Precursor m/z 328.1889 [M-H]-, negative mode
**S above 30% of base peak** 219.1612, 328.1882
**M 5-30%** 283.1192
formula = C16H23N7O
precursor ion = C16H22N7O-
groups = amide, pyrrolidine
smiles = CC(C)c1n[nH]c(C2CN(C(=O)Cn3nccn3)CC2C2CC2)n1
instrument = Bruker timsTOF Pro 2
collision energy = 20 eV
ccs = 197.2
